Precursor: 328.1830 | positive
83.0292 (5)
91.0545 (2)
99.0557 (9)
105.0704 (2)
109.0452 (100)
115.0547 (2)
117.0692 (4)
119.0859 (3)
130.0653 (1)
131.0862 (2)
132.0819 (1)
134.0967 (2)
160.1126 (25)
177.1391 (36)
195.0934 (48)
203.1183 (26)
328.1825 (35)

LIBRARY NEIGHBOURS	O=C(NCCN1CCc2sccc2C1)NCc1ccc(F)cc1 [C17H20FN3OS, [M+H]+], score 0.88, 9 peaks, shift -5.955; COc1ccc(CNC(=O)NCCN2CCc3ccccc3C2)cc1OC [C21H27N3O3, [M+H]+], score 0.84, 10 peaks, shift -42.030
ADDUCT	[M+H]+
NEUTRAL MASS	327.1747
CANDIDATE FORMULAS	C10H25N5O7 (+1.0 ppm), C18H27ClFNO (-2.4 ppm), C19H22FN3O (+3.2 ppm), C12H19F2N9 (+7.9 ppm); 29 CHNOPSFCl formulas within 10 ppm
FORMULA	C19H22FN3O
FRAGMENTS	203.1183 C12H15N2O+; 195.0934 C10H12FN2O+; 177.1391 C11H17N2+; 160.1126 C11H14N+; 119.0859 C9H11+; 117.0692 C9H9+; 109.0452 C7H6F+; 99.0557 C4H7N2O+
SMILES	O=C(NCCN1CCc2ccccc2C1)NCc1ccccc1F
INSTRUMENT	Bruker timsTOF Pro 2
COLLISION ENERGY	20/40/60 eV combined
CCS	178.9
